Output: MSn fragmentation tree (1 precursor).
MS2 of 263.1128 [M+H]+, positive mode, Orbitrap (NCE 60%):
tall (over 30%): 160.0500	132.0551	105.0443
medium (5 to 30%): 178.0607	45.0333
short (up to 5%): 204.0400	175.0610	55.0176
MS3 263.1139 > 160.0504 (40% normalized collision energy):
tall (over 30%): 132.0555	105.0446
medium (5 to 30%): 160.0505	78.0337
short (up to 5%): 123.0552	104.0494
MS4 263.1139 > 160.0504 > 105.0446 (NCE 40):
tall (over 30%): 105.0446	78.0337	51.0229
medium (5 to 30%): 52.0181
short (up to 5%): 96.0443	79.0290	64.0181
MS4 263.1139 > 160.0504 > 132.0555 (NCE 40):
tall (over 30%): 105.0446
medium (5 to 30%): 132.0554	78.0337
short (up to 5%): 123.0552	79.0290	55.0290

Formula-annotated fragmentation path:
C12H15N4O3+ -(C4H9NO2)-> C8H6N3O+ -(C2HNO)-> C6H5N2+
C12H15N4O3+ -(C4H9NO2)-> C8H6N3O+ -(CO)-> C7H6N3+
Which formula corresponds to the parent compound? C12H14N4O3
Inferred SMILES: COCCC(=O)Nc1ccc2[nH]nc(C(N)=O)c2c1
